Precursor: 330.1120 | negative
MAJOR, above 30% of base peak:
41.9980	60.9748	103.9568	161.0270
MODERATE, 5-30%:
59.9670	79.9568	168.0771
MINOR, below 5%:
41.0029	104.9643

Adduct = [M-H]-
Formula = C13H21N3O5S
Smiles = CC(C)(C)S(=O)(=O)CC(=O)N1CCCC(c2n[nH]c(=O)o2)C1
Instrument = Orbitrap ID-X
Collision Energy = NCE 60%
